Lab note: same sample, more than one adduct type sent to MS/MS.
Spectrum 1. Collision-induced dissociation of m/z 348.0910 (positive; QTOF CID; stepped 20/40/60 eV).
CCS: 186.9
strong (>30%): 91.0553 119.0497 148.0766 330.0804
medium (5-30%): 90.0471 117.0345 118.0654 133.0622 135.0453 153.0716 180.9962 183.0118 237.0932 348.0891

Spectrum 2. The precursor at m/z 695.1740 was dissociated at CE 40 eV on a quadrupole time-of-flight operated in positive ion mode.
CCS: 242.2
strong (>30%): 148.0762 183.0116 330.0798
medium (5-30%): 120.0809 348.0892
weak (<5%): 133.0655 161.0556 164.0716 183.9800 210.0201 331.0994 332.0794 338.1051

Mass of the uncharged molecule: 347.0837 from 348.0910 as [M+H]+, 347.0834 from 695.1740 as [2M+H]+.
Molecular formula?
C17H17NO5S
Assign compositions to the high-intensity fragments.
from the [M+H]+ precursor, 330.0804 C17H16NO4S+; 148.0766 C9H10NO+; 119.0497 C8H7O+; 117.0345 C8H5O+; 91.0553 C7H7+
Connectivity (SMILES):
C(Cc1cccc(C(=O)O)c1)NS(=O)(=O)c1ccc2c(c1)CCO2
